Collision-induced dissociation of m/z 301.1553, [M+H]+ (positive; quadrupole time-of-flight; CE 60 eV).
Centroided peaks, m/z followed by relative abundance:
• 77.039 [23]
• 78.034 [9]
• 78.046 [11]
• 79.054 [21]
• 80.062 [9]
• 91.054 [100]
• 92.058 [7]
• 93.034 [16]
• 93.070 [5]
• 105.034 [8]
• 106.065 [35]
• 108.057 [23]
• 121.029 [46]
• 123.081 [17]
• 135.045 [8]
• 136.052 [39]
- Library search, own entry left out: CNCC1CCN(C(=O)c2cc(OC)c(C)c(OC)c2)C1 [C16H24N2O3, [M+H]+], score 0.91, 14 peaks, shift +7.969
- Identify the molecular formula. C17H20N2O3
- What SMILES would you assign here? COc1cc(C(=O)NCCc2ccccn2)cc(OC)c1C
